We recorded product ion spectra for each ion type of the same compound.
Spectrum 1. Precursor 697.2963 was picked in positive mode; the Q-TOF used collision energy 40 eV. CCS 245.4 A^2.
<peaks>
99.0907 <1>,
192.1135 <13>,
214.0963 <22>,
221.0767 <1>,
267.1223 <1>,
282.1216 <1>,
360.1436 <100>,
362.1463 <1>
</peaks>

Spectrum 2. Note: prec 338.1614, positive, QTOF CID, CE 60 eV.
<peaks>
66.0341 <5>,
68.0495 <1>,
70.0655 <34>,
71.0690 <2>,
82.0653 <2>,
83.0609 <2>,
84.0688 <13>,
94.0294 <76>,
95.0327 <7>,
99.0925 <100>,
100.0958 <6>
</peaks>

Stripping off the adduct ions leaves 337.1535 from 697.2963 as [2M+Na]+; 337.1541 from 338.1614 as [M+H]+.
Deduce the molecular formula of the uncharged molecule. C18H19N5O2
Fragmentation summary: from the [2M+Na]+ precursor, 360.1436 C18H19N5NaO2+, 214.0963 C12H12N3O+, 192.1135 C10H14N3O+
Structure, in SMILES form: O=C(c1ccc[nH]1)N1CCN(Cc2nc(-c3ccccc3)no2)CC1
